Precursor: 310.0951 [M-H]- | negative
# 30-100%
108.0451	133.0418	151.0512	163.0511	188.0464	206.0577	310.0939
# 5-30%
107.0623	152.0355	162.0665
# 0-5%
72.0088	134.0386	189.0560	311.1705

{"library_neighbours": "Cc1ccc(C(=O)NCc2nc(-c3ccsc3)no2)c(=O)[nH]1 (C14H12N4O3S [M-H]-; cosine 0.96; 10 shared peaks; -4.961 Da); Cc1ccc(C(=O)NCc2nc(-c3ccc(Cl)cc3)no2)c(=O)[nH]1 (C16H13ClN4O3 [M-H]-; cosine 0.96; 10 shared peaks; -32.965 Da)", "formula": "C15H13N5O3", "precursor_ion": "C15H12N5O3-", "smiles": "Cc1ccc(C(=O)NCc2nc(-c3cccnc3)no2)c(=O)[nH]1", "instrument": "Bruker timsTOF Pro 2", "collision_energy": "20 eV", "ccs": "179.0"}
